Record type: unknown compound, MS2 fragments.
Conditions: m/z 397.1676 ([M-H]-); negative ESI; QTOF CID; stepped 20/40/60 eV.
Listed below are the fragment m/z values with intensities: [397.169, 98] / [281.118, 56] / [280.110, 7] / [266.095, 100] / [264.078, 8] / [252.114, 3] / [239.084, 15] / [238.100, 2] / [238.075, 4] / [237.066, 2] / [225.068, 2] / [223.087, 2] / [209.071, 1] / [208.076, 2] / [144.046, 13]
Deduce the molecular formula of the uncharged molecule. C24H22N4O2
Any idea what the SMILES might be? CN1CCc2nc(C=Cc3cccc(OCc4cccc(C#N)c4)c3)[nH]c(=O)c2C1
